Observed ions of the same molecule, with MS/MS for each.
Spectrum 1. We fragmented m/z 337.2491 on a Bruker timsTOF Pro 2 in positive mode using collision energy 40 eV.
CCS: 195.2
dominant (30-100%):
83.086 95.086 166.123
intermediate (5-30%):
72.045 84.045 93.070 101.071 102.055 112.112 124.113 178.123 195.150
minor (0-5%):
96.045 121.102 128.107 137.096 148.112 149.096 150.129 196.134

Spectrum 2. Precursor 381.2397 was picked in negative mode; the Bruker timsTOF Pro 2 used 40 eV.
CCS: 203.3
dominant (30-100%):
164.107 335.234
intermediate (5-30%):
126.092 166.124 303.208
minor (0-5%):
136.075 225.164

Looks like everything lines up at 336.2418 from 337.2491 as [M+H]+, 336.2415 from 381.2397 as [M+HCOO]- neutral.
- Identify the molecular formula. C19H32N2O3
- Can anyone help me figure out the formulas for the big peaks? from the [M+HCOO]- precursor, 335.234 C19H31N2O3-; 303.208 C18H27N2O2-; 166.124 C10H16NO-; 164.107 C10H14NO-; 126.092 C7H12NO-
- Annotation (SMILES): COC1(CNC(=O)C2CN(C(=O)C3CCCCC3)C2)CCCCC1
